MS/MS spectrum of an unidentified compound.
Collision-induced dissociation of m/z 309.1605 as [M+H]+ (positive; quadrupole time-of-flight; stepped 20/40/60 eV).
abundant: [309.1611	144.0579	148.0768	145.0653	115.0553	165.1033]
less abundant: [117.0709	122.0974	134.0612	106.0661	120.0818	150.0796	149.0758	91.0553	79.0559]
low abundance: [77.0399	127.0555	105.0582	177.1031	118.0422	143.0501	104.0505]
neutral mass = 308.1525
precursor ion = C19H21N2O2+
formula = C19H20N2O2
rdbe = 11
groups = amide, aniline nitrogen, benzene ring, furan
smiles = CN(C)c1cccc(C(=O)NCCc2cc3ccccc3o2)c1
